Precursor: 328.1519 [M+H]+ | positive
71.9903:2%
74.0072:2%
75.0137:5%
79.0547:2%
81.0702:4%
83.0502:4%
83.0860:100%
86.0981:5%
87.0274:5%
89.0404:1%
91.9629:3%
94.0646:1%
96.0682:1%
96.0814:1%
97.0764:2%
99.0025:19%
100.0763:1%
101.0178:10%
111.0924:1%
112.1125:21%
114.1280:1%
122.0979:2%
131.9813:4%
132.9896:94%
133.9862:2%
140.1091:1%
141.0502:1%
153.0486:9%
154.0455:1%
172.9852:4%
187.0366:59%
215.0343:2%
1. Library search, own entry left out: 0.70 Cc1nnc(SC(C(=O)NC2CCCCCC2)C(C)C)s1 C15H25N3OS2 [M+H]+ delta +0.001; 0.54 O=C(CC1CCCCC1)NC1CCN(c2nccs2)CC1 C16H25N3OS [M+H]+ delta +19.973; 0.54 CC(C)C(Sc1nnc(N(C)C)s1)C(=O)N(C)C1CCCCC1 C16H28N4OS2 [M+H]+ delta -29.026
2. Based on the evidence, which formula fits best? C15H25N3OS2
3. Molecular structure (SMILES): Cc1nnc(SC(C(=O)N(C)C2CCCCC2)C(C)C)s1
4. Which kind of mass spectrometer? Bruker timsTOF Pro 2
5. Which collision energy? 60 eV
6. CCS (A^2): 177.7
